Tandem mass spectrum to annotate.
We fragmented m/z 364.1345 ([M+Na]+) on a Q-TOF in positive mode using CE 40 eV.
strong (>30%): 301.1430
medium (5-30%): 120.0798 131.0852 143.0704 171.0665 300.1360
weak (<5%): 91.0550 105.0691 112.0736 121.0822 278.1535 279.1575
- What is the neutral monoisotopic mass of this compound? 341.1449
- Annotated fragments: 301.1430 C19H20NNaO+; 300.1360 C19H19NNaO+; 278.1535 C19H20NO+; 171.0665 C9H10NNaO+; 143.0704 C8H10NNa+; 131.0852 C10H11+; 120.0798 C8H10N+; 91.0550 C7H7+
- Suggest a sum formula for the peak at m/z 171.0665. C9H10NNaO+
- Which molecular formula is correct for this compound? C20H23NO2S
- Structure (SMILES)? Cc1c(CS(C)=O)cccc1NC(=O)C1CCCc2ccccc21
